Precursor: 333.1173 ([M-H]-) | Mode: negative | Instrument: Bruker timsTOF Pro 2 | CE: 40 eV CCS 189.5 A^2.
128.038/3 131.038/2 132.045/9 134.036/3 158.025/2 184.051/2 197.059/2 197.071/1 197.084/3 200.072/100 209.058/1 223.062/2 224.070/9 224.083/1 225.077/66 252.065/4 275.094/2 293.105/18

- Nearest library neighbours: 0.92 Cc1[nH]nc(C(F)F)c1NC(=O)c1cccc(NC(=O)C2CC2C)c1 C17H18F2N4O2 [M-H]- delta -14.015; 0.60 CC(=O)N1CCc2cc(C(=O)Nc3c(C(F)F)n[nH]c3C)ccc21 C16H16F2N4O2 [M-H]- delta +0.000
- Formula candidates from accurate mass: C10H24ClFN4O3S (+1.2 ppm), C16H16F2N4O2 (+1.3 ppm), C11H19F5N4S (-1.4 ppm), C12H22ClF3N2O3 (-7.6 ppm); 69 CHNOPSFCl formulas within 10 ppm
- Deduce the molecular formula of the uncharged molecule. C16H16F2N4O2
- Peak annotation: 293.105 C16H13N4O2-; 225.077 C12H9N4O-; 134.036 C6H4N3O-; 132.045 C8H6NO-
- Enter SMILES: Cc1[nH]nc(C(F)F)c1NC(=O)c1cccc(NC(=O)C2CC2)c1
